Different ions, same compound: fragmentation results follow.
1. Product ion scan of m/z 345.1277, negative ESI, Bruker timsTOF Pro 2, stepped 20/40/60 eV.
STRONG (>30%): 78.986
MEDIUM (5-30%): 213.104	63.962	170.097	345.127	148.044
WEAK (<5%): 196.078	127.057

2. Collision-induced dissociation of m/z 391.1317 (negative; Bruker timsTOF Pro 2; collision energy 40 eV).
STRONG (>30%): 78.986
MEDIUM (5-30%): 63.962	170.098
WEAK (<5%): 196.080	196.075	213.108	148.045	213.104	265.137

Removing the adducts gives 346.1350 from 345.1277 as [M-H]-; 346.1335 from 391.1317 as [M+HCOO]-.
- Which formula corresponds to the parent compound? C18H22N2O3S
- Annotated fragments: from the [M+HCOO]- precursor, 170.098 C12H12N-, 78.986 CH3O2S-, 63.962 O2S-
- Give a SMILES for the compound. CC(NC(=O)N1CCC(S(C)(=O)=O)C1)c1ccc2ccccc2c1
